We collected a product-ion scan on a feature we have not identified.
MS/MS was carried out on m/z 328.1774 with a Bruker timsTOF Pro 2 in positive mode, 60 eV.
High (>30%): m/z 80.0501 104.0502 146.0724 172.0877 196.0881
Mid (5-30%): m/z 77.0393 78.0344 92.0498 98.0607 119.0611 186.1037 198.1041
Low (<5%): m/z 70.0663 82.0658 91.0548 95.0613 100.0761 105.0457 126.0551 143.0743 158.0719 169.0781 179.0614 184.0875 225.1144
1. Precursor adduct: [M+H]+
2. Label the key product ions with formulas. 198.1041 C12H12N3+; 196.0881 C12H10N3+; 186.1037 C11H12N3+; 172.0877 C10H10N3+; 146.0724 C8H8N3+; 119.0611 C7H7N2+; 80.0501 C5H6N+; 78.0344 C5H4N+
3. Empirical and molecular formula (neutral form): C17H21N5O2
4. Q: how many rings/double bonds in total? 10
5. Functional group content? amide, alcohol, tertiary amine, benzene ring, pyrrolidine
6. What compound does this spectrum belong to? N-cyclopropyl-2-[(2S,4R)-4-hydroxy-2-(5-phenyl-1H-1,2,4-triazol-3-yl)pyrrolidin-1-yl]acetamide
7. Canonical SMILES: C1CC1NC(=O)CN1CC(O)CC1c1n[nH]c(-c2ccccc2)n1
